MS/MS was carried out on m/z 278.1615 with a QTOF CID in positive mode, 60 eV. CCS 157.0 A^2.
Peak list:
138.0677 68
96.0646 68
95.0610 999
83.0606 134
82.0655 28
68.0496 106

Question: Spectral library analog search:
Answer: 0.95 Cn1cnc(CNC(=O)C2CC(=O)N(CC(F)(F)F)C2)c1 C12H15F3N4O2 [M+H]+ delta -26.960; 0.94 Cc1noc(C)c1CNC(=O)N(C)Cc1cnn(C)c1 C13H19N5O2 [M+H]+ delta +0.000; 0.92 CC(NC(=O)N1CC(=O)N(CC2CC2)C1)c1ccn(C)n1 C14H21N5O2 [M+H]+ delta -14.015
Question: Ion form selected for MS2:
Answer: [M+H]+
Question: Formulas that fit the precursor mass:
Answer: C13H19N5O2 (+1.3 ppm), C13H27NOS2 (+2.9 ppm), C12H24ClN3O2 (-5.3 ppm), C12H23NO6 (+6.1 ppm); 8 CHNOPSFCl formulas within 10 ppm
Question: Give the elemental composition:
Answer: C13H19N5O2
Question: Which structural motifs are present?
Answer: urea, pyrazole
Question: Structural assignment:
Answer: C(c1c(C)noc1C)N(C)C(=O)NCc1cnn(C)c1
